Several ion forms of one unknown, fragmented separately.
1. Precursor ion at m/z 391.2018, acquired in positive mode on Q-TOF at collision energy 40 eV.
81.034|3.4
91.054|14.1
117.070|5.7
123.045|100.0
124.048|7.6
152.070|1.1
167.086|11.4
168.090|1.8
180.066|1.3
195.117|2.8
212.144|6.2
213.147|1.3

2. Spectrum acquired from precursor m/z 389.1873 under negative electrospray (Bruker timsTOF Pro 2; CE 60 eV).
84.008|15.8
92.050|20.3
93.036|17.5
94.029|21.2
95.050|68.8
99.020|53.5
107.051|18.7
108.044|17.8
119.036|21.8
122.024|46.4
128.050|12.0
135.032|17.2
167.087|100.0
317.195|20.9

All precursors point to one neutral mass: 390.1945 from 391.2018 as [M+H]+; 390.1946 from 389.1873 as [M-H]-.
Deduce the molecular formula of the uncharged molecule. C24H26N2O3. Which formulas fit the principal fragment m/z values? from the [M+H]+ precursor, 212.144 C15H18N+, 167.086 C13H11+, 123.045 C7H7O2+, 117.070 C9H9+, 91.054 C7H7+. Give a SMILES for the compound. c1(C(CCNC(=O)CNC(=O)c2cc(C)oc2C)c2ccccc2)ccccc1. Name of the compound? 2-[(2,5-dimethylfuran-3-yl)formamido]-N-(3,3-diphenylpropyl)acetamide.
